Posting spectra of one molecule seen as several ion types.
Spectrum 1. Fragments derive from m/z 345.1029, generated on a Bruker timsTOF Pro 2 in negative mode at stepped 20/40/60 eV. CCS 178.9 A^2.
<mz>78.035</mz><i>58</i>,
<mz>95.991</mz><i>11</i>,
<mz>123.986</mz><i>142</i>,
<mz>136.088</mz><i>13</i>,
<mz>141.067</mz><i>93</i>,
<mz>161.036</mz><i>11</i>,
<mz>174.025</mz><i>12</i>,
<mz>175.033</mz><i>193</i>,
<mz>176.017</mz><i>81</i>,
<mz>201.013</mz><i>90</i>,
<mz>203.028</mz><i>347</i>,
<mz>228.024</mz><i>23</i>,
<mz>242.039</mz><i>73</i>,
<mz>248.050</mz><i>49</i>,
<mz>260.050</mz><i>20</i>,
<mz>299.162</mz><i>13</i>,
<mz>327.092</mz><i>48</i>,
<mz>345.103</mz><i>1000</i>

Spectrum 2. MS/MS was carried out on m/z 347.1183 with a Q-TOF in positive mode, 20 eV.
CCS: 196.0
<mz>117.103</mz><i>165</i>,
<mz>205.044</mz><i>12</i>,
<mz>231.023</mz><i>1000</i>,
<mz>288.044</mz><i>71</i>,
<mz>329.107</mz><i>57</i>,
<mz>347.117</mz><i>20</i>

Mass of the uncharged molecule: 346.1102 from 345.1029 as [M-H]-; 346.1110 from 347.1183 as [M+H]+.
- Neutral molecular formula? C16H18N4O3S
- Main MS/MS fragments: from the [M-H]- precursor, 203.028 C10H7N2OS-; 201.013 C10H5N2OS-; 175.033 C9H7N2S-; 141.067 C6H9N2O2-; 123.986 C5H2NOS-
- Propose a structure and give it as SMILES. CCCNC(=O)CNC(=O)c1sccc1NC(=O)c1ccncc1
